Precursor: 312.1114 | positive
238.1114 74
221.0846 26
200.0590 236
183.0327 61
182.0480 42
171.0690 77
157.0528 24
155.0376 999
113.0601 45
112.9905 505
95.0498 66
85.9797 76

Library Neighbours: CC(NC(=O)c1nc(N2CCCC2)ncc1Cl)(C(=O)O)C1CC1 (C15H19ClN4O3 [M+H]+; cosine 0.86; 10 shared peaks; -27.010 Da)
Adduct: [M+H]+
Candidate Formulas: C14H18ClN3O3 (+1.5 ppm), C12H14FN5O4 (+3.7 ppm), C11H17F3N3O2P (+9.9 ppm); 40 CHNOPSFCl formulas within 10 ppm
Formula: C14H18ClN3O3
Fragments: 238.1114 C12H17ClN3+, 200.0590 C8H11ClN3O+, 183.0327 C8H8ClN2O+, 182.0480 C8H9ClN3+, 155.0376 C7H8ClN2+, 113.0601 C6H9O2+, 112.9905 C4H2ClN2+, 95.0498 C6H7O+
Smiles: CC(C)c1ncc(Cl)c(C(=O)NC(C)(C(=O)O)C2CC2)n1
Name: 2-{[5-chloro-2-(propan-2-yl)pyrimidin-4-yl]formamido}-2-cyclopropylpropanoic acid
Instrument: Bruker timsTOF Pro 2
Collision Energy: 40 eV
Ccs: 170.0
